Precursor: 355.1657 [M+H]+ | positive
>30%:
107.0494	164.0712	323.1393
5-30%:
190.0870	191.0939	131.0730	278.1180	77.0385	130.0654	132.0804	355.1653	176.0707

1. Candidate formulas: C20H22N2O4 (+1.3 ppm), C18H27FN2S2 (-4.4 ppm), C18H19FN6O (-5.7 ppm), C15H25ClF6 (+10.0 ppm); 66 CHNOPSFCl formulas within 10 ppm
2. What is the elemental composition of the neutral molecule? C20H22N2O4
3. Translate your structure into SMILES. COC(=O)c1cccc2c1CCCN2Cc1cccc(OCC(N)=O)c1
4. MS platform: Bruker timsTOF Pro 2
5. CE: 20/40/60 eV combined
6. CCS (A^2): 182.7
